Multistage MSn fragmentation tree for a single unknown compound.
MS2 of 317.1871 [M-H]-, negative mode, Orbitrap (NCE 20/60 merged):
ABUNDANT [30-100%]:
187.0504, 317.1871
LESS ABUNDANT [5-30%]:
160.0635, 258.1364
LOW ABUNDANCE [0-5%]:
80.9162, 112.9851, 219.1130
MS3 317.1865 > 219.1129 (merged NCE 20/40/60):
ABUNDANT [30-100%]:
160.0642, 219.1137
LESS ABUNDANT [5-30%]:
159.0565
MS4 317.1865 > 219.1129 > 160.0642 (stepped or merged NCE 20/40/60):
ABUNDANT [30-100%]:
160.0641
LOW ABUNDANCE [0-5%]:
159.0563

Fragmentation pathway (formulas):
C18H25N2O3- -(C6H10O)-> C12H15N2O2- -(C3H7O)-> C9H8N2O-
1. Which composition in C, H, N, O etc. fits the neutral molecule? C18H26N2O3
2. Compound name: N-[1-(2-METHOXYETHYL)-2-OXO-1,2,3,4-TETRAHYDROQUINOLIN-6-YL]-3,3-DIMETHYLBUTANAMIDE
3. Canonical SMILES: COCCN1C(=O)CCc2cc(NC(=O)CC(C)(C)C)ccc21
